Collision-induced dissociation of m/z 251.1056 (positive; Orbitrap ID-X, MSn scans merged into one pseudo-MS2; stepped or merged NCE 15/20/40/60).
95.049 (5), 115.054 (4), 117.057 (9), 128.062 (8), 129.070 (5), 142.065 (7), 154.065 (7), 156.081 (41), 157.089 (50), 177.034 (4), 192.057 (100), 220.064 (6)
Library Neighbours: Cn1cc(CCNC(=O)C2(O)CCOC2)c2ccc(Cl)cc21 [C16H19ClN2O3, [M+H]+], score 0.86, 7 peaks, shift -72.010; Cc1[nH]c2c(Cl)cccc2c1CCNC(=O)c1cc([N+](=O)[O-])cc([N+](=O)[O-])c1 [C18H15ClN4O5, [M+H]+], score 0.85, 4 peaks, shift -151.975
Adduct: [M+H]+
Candidate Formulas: C12H15ClN4 (-0.8 ppm), C9H18N2O4S (-1.6 ppm), C10H11FN6O (+1.9 ppm), C9H15F5O2 (-3.6 ppm), C8H16FN4O2P (-4.7 ppm); 10 CHNOPSFCl formulas within 5 ppm
Formula: C12H15ClN4
Precursor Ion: C12H16ClN4+
Neutral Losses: CH5N (methylamine) to 220.064
Rdbe: 7
Groups: secondary amine, benzene ring, aryl chloride
Smiles: CNC(C)c1cn(-c2ccc(Cl)cc2C)nn1
